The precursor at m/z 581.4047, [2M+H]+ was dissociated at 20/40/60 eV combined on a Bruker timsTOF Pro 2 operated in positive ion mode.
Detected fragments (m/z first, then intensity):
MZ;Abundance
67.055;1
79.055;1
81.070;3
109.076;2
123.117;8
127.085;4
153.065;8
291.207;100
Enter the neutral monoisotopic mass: 290.1994
Formula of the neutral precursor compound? C17H26N2O2
Peak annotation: 291.207 C17H27N2O2+, 153.065 C7H9N2O2+, 127.085 C6H11N2O+, 123.117 C9H15+, 81.070 C6H9+
Can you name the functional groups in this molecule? amide, alcohol, nitrile, pyrrolidine
Structure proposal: N#CCC1(O)CCN(C(=O)CC(C2CCC2)C2CCC2)C1
